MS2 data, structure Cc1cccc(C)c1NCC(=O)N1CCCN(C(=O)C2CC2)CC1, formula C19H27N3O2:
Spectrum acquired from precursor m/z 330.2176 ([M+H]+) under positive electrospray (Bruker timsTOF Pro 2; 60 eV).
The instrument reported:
DOMINANT, > 30 %: [105.0707	134.0970]
INTERMEDIATE, 5–30 %: [77.0393	79.0551	101.1080	103.0552	121.0896]
MINOR, ≤ 5 %: [107.0862	119.0737	120.0812	132.0811]
